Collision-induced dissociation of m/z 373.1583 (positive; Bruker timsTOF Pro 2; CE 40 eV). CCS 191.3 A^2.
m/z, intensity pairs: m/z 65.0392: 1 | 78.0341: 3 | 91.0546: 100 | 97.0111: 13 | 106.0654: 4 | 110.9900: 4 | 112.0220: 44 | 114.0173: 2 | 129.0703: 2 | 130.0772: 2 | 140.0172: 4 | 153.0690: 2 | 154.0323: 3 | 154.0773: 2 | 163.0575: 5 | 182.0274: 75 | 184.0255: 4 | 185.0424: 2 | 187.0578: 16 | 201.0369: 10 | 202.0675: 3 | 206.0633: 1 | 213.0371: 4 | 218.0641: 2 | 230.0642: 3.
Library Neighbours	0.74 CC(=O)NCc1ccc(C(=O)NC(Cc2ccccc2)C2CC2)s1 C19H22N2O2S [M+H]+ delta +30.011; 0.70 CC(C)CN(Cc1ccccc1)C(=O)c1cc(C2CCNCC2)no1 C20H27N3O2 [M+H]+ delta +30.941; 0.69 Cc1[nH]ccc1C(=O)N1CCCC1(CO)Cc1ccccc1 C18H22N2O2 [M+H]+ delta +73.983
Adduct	[M+H]+
Candidate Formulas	C20H24N2O3S (+0.7 ppm), C28H20O (-1.1 ppm), C12H23ClF2N6O3 (+5.9 ppm), C9H21F5N6O4 (-9.2 ppm); 94 CHNOPSFCl formulas within 10 ppm
Formula	C20H24N2O3S
Diagnostic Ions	91.0546 = benzyl/tropylium
Groups	amide; alcohol; benzene ring; thiophene
Smiles	CC(=O)NCc1ccc(C(=O)N(Cc2ccccc2)CC2(CO)CC2)s1
Name	N-benzyl-5-(acetamidomethyl)-N-{[1-(hydroxymethyl)cyclopropyl]methyl}thiophene-2-carboxamide
